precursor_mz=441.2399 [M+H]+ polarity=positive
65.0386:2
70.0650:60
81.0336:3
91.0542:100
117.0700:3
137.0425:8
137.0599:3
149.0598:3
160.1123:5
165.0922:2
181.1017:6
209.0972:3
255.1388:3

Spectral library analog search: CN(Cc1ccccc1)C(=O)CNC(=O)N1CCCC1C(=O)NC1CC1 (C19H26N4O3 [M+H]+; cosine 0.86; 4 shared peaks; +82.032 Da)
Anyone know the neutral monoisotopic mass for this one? 440.2311
Formulas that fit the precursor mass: C18H30ClFN10 (-0.3 ppm), C25H38ClFOS (+2.3 ppm), C25H32N2O5 (+3.4 ppm); 55 CHNOPSFCl formulas within 5 ppm
Which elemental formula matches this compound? C25H32N2O5
Precursor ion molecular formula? C25H33N2O5+
Write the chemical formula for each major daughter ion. 160.1123 C11H14N+; 149.0598 C9H9O2+; 137.0599 C8H9O2+; 117.0700 C9H9+; 91.0542 C7H7+; 81.0336 C5H5O+; 70.0650 C4H8N+
Are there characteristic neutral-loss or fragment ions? 91.0542 = benzyl/tropylium; 70.0650 = pyrrolinium (proline/pyrrolidine immonium)
What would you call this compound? BENZYL 2-{[2-(3,4-DIETHOXYPHENYL)ETHYL]CARBAMOYL}PYRROLIDINE-1-CARBOXYLATE
Translate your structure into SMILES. O(CC)c1cc(CCNC(=O)C2CCCN2C(=O)OCc2ccccc2)ccc1OCC
Instrument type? Orbitrap ID-X
CE: NCE 60%
